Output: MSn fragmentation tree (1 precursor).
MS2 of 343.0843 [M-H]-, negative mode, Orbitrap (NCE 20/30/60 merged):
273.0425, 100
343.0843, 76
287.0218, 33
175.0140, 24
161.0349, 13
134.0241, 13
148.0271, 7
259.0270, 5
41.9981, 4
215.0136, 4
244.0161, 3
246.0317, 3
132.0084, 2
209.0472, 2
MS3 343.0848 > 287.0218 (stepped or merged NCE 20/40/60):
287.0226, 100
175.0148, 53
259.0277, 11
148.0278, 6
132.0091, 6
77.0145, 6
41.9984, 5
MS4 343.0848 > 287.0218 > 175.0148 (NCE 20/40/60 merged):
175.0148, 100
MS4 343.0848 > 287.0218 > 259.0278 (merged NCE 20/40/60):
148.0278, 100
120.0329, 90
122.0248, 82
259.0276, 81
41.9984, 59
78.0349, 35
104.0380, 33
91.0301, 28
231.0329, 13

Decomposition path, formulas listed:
C18H16ClN2O3- -(C4H8)-> C14H8ClN2O3- -(C6H5Cl)-> C8H3N2O3-
C18H16ClN2O3- -(C4H8)-> C14H8ClN2O3- -(CO)-> C13H8ClN2O2-
formula	C18H17ClN2O3
smiles	CC1(C)COc2cc(NC(=O)c3cccc(Cl)c3)ccc2NC1=O
